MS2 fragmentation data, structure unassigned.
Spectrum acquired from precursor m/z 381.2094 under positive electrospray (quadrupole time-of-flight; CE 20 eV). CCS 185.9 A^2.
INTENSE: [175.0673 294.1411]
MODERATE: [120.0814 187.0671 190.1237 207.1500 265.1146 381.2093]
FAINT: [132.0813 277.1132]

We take [M+H]+, so the intact neutral weighs 381.2094 - 1.0073 = 380.2021 Da.
Considering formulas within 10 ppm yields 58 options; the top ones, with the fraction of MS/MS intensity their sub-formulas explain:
C19H26F2N4O2 -0.7 ppm, 64%
C20H30FN2O2P -2.0 ppm, 64%
C22H25FN4O +2.3 ppm, 99%
C15H22F2N10 +6.4 ppm, 84%
C19H29FN4OS -6.5 ppm, 64%
C22H25FN4O explains m/z 190.1237 as C12H16NO+, a fragment for which C15H22F2N10 has no subformula.
C22H25FN4O was retained as the molecular formula: +2.3 ppm, RDBE 12, best fragment agreement.
Candidate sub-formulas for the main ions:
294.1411 C18H17FN3+, loss of morpholine (C4H9NO)
207.1500 C12H19N2O+, loss of C10H7FN2
190.1237 C12H16NO+, loss of C10H10FN3
187.0671 C11H8FN2+, loss of C11H18N2O
175.0673 C10H8FN2+, loss of C12H18N2O
132.0813 C9H10N+, loss of C13H16FN3O
Everything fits N(Cc1c[nH]nc1-c1ccc(F)cc1)CC(c1ccccc1)N1CCOCC1, a C22H25FN4O molecule.
